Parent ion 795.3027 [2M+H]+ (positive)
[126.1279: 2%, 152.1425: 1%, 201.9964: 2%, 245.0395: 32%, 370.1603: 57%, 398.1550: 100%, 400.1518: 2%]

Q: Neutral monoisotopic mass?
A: 397.1472
Q: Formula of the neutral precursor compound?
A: C18H24FN3O4S
Q: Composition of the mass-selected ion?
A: C36H49F2N6O8S2+
Q: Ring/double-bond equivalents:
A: 8
Q: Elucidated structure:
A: NS(=O)(=O)c1ccc(C(=O)N2CCNC(=O)C2CC2CCCCC2)c(F)c1
Q: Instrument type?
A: Bruker timsTOF Pro 2
Q: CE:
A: 20/40/60 eV combined
Q: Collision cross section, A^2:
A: 266.2
